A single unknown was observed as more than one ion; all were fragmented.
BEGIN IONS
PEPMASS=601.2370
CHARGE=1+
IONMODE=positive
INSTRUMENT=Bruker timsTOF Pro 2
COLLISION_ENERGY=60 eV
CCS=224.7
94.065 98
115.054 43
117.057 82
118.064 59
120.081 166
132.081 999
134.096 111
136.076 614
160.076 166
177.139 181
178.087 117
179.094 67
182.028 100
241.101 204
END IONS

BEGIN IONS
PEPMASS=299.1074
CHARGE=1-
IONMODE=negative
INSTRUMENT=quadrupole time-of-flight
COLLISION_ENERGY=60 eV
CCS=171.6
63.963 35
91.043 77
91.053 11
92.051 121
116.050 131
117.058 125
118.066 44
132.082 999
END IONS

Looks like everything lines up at 300.1149 from 601.2370 as [2M+H]+, 300.1147 from 299.1074 as [M-H]- neutral.
So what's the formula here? C13H20N2O4S
Assign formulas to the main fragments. from the [M-H]- precursor, 132.082 C9H10N-; 118.066 C8H8N-; 116.050 C8H6N-; 92.051 C6H6N-; 91.043 C6H5N-
Connectivity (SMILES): CCN(C)S(=O)(=O)Nc1ccc(C(C)CC(=O)O)cc1
